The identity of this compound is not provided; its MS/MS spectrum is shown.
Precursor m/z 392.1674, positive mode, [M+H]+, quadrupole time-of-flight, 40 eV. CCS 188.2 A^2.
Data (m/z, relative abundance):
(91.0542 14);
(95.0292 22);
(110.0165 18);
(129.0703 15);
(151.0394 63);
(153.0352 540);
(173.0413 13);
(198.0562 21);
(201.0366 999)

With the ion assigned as [M+H]+, the free molecule has mass 392.1674 - 1.0073 = 391.1601.
formula_candidates=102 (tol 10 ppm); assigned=C21H23F2NO4; error=+1.6 ppm; rdbe=10
Going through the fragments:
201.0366 C9H7F2O3+, loss of C12H17NO
151.0394 C8H7O3+, loss of C13H17F2NO
Give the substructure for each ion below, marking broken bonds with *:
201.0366 *C(=O)c1ccc(OC)cc1OC(F)F
151.0394 *Oc1cc(OC)ccc1C(*)=O
Correct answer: COc1ccc(C(=O)NCC2(c3ccccc3)CCOCC2)c(OC(F)F)c1 with formula C21H23F2NO4
